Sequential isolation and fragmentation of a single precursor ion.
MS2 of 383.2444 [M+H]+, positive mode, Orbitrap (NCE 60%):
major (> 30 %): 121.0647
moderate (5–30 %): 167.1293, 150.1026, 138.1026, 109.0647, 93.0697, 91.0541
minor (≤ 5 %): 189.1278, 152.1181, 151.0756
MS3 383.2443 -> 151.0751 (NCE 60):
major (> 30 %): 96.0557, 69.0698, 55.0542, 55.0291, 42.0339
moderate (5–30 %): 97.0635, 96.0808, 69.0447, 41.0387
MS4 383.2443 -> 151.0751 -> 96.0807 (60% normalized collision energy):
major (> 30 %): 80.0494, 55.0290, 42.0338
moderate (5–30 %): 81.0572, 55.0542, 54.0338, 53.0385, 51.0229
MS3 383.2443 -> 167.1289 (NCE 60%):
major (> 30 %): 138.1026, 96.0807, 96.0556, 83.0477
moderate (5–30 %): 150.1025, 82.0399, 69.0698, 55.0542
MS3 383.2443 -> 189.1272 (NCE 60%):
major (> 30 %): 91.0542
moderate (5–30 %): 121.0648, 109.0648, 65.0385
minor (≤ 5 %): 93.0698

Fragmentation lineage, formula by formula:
C22H31N4O2+ -(C14H16O2)-> C8H15N4+
C22H31N4O2+ -(C9H14N4O)-> C13H17O+
1. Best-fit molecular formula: C22H30N4O2
2. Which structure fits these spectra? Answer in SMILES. COc1ccccc1C1(C(=O)NCc2nnc3n2CCCCC3)CCCCC1
3. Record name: 1-(2-methoxyphenyl)-N-({5H,6H,7H,8H,9H-[1,2,4]triazolo[4,3-a]azepin-3-yl}methyl)cyclohexane-1-carboxamide
